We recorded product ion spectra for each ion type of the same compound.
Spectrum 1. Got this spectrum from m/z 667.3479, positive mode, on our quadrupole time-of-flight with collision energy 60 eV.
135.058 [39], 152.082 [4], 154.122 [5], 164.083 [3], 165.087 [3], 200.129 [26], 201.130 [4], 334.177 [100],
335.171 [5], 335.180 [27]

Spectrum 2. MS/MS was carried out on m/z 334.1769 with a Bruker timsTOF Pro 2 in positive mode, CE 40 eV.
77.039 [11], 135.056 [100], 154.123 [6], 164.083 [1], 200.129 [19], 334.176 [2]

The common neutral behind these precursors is 333.1703 from 667.3479 as [2M+H]+, 333.1696 from 334.1769 as [M+H]+.
Q: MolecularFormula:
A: C17H23N3O4
Q: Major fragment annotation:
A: from the [2M+H]+ precursor, 334.177 C17H24N3O4+, 200.129 C10H18NO3+, 164.083 C8H10N3O+, 154.122 C9H16NO+, 152.082 C7H10N3O+
Q: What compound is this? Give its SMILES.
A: O=C(O)C1CCC(C2CCN(C(=O)c3cc(C4CC4)[nH]n3)CC2)O1
